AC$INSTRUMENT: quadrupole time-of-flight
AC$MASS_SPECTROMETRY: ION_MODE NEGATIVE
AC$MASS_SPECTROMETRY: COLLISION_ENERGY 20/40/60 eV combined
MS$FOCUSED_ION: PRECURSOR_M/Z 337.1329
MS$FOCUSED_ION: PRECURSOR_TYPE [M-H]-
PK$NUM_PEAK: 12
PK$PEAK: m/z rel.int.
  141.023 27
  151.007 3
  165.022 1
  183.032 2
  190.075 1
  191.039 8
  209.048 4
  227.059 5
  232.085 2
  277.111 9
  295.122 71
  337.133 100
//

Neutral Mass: 338.1397
Precursor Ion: C17H22ClN2O3-
Formula: C17H23ClN2O3
Rdbe: 7
Smiles: O=C(Nc1cc(Cl)ccc1NC(C)=O)C(CC)OC1CCCC1
Name: N-(5-chloro-2-acetamidophenyl)-2-(cyclopentyloxy)butanamide
